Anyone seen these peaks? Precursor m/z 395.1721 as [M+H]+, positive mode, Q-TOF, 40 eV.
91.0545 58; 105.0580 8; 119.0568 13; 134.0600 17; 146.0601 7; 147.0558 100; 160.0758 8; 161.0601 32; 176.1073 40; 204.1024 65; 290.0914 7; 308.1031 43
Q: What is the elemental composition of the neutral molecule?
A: C21H22N4O4
Q: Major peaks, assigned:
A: 308.1031 C17H14N3O3+, 204.1024 C12H14NO2+, 176.1073 C11H14NO+, 147.0558 C8H7N2O+, 91.0545 C7H7+
Q: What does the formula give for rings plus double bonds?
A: 13
Q: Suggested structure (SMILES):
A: O=C(Cn1c(=O)[nH]c2ccccc21)NCc1ccc(C(=O)N2CCOCC2)cc1
